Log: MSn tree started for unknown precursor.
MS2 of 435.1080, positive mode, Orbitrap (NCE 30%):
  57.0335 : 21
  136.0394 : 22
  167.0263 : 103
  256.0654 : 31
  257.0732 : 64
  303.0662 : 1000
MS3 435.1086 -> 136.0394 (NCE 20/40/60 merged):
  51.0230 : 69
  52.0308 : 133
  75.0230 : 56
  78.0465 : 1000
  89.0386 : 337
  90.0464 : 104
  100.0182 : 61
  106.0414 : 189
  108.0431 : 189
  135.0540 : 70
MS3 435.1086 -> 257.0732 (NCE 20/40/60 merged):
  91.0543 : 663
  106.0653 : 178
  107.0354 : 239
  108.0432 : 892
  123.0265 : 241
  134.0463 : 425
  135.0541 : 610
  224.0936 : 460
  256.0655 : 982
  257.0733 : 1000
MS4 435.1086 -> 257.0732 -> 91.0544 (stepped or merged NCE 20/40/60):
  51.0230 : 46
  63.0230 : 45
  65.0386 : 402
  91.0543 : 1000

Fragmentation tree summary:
C17H19N6O6S+ -(C10H13N5O4S)-> C7H6NO2+
So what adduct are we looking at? [M+H]+. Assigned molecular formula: C17H18N6O6S. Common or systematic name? NBTGR. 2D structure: c1(SCc2ccc([N+](=O)[O-])cc2)nc(N)nc2c1ncn2C1OC(CO)C(O)C1O.
